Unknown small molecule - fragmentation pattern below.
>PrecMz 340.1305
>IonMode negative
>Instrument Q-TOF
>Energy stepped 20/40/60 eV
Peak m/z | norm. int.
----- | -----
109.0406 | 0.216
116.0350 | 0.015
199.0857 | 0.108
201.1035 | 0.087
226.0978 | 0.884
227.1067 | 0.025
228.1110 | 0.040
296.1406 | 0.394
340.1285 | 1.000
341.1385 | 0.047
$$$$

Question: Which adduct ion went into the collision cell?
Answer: [M-H]-
Question: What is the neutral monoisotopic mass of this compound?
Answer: 341.1376
Question: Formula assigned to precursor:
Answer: C18H18N3O4-
Question: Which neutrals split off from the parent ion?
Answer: CO2 (carbon dioxide) to 296.1406
Question: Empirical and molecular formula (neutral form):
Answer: C18H19N3O4
Question: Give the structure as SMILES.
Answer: O=C(O)C1CCCCN1C(=O)c1cccc(-c2noc(C3CC3)n2)c1
Question: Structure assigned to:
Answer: (2R)-1-[3-(5-cyclopropyl-1,2,4-oxadiazol-3-yl)benzoyl]piperidine-2-carboxylic acid
